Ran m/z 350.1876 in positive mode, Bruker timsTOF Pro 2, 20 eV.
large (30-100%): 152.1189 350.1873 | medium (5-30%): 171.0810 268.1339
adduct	[M+H]+
neutral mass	349.1790
formula	C21H23N3O2
precursor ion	C21H24N3O2+
fragments	268.1339 C17H18NO2+, 171.0810 C12H11O+, 152.1189 C8H14N3+
smiles	COc1ccc2cccc(CC(=O)N3CCC(n4cc(C)cn4)C3)c2c1
